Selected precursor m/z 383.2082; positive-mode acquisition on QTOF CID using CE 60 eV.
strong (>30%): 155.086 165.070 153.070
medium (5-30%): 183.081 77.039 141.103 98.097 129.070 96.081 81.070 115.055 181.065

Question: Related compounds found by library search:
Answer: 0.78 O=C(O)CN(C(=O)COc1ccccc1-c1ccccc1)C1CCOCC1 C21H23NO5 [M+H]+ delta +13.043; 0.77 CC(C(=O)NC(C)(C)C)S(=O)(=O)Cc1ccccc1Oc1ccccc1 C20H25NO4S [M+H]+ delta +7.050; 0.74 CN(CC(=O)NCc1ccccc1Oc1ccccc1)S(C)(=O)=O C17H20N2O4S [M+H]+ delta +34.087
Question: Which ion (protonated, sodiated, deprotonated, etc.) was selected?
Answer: [M+H]+
Question: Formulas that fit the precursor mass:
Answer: C14H32ClN6O2P (-1.0 ppm), C21H26N4O3 (+1.1 ppm), C20H31ClN2O3 (-3.7 ppm); 60 CHNOPSFCl formulas within 10 ppm
Question: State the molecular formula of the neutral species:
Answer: C21H26N4O3
Question: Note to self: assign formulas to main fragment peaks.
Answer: 183.081 C13H11O+; 165.070 C13H9+; 155.086 C12H11+; 153.070 C12H9+; 77.039 C6H5+
Question: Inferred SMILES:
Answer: NC(=O)NCC1CCCN(C(=O)NCc2ccccc2Oc2ccccc2)C1
